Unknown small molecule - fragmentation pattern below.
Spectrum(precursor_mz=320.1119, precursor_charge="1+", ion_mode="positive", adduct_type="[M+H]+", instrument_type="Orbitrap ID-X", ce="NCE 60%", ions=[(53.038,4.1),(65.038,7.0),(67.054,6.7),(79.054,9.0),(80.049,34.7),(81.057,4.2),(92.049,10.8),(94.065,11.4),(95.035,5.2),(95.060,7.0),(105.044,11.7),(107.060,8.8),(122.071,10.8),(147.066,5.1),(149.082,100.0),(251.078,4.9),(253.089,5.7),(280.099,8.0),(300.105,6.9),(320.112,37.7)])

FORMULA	C15H12F3N5
SMILES	n1cnn2c(Nc3cccc(C(F)(F)F)c3)c3c(nc12)CCC3
